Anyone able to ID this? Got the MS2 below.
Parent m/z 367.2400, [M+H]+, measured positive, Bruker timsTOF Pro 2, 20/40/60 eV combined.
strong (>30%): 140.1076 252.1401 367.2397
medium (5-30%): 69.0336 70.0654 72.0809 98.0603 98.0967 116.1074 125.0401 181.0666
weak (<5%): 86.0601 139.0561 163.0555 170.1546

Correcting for [M+H]+, the parent compound comes out at 367.2400 - 1.0073 = 366.2327 Da.
Tolerance 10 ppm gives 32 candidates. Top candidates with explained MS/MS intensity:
C20H31FN2O3 +2.3 ppm, 100%
C12H30N8O5 -3.3 ppm, 95%
C16H30N8S +3.6 ppm, 95%
C23H30N2O2 +5.4 ppm, 100%
Although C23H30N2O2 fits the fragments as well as C20H31FN2O3 does, the formula is C20H31FN2O3 (+2.3 ppm, RDBE 6).
How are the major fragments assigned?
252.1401 C14H19FNO2+, loss of C6H13NO
181.0666 C10H10FO2+, loss of C10H22N2O
140.1076 C8H14NO+, loss of C12H18FNO2
116.1074 C6H14NO+, loss of C14H18FNO2
98.0967 C6H12N+, loss of C14H20FNO3
98.0603 C5H8NO+, loss of C15H24FNO2
72.0809 C4H10N+, loss of C16H22FNO3
Hence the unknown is CC1CN(C(C)(C)CNC(=O)CCCOc2ccccc2F)CC(C)O1, corresponding to C20H31FN2O3.
